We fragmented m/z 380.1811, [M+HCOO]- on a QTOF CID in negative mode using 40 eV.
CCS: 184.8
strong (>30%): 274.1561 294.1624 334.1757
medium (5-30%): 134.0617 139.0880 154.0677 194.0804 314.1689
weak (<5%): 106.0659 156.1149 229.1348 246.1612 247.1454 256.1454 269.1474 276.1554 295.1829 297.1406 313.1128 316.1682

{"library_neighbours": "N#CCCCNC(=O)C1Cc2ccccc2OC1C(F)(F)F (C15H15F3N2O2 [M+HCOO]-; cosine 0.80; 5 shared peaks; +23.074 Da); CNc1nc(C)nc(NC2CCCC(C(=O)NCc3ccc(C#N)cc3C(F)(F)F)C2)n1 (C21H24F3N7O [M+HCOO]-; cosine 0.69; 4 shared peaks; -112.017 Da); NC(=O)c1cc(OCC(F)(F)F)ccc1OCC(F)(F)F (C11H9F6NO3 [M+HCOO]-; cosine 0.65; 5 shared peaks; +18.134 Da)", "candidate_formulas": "C15H24F3N3O2 (+2.5 ppm), C15H27F2N3OS (-4.2 ppm), C14H26FN3O5 (-8.2 ppm), C14H30N3O2PS (+9.7 ppm); 29 CHNOPSFCl formulas within 10 ppm", "formula": "C15H24F3N3O2", "neutral_losses": "CH2O2 (formic acid from the adduct) to 334.1757", "smiles": "NC(=O)CN1CCCC(NC(=O)C2CCCC(C(F)(F)F)C2)C1"}
